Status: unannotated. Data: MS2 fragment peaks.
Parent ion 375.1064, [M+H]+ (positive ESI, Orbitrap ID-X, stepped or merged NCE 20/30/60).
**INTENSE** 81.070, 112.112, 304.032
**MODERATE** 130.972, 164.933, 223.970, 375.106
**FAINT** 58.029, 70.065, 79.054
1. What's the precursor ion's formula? C17H25Cl2N2OS+
2. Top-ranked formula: C17H24Cl2N2OS
3. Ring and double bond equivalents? 6
4. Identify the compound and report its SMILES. CN(C(=O)Cc1cc(Cl)sc1Cl)C1CCCCC1N1CCCC1
